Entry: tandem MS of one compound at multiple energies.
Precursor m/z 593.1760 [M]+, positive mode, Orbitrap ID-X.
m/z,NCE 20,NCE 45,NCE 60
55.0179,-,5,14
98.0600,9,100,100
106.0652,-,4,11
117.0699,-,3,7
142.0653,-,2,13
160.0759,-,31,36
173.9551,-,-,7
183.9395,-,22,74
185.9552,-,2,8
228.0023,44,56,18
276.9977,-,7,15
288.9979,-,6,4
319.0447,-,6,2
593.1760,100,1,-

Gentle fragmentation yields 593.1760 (C30H34BrN4O4+) as the main ion, while stronger fragmentation makes 98.0600 (C5H8NO+) the main ion.
{"formula": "C30H34BrN4O4+", "smiles": "CCC[n+]1cc(Br)cc(C(=O)N(CCC(=O)NCCOC(=O)N2CCc3ccccc3C2)c2ccccc2)c1"}
